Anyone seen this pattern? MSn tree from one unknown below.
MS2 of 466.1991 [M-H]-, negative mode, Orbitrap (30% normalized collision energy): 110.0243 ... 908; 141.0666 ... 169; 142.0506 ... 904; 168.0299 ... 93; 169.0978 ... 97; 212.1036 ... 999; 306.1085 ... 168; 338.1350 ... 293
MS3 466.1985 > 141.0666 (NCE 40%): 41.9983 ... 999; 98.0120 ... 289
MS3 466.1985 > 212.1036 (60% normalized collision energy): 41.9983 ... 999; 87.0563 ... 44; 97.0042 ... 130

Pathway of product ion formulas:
C22H29FN3O7- -(C16H20FNO5)-> C6H9N2O2-
C22H29FN3O7- -(C13H15FO4)-> C9H14N3O3-
formula: C22H30FN3O7
smiles: O=C(NC(CC(=O)OC)C(=O)CF)C(C)NC(=O)C(NC(=O)OCc1ccccc1)C(C)C
